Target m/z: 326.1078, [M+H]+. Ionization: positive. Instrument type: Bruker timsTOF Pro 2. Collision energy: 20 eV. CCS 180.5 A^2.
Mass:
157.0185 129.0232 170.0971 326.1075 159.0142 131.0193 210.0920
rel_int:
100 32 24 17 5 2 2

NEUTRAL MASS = 325.0997
FORMULA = C16H15N5OS
NAME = 2-[(5-amino-4H-1,2,4-triazol-3-yl)sulfanyl]-N-{[1,1'-biphenyl]-4-yl}acetamide
SMILES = Nc1nnc(SCC(=O)Nc2ccc(-c3ccccc3)cc2)[nH]1
